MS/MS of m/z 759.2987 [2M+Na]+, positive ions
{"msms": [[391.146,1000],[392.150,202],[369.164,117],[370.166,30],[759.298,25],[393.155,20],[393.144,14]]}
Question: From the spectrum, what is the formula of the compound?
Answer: C21H24N2O2S
Question: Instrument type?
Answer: Bruker timsTOF Pro 2
Question: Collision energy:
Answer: 20 eV
Question: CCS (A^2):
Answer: 268.9
